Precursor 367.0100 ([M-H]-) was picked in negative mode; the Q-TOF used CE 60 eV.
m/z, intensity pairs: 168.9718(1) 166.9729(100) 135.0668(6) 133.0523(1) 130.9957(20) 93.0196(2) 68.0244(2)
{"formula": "C14H13ClN4O2S2", "groups": "sulfonamide, benzene ring, thiophene, aryl chloride", "smiles": "O=S(=O)(NC1CCCn2ncnc21)c1csc2ccc(Cl)cc12"}
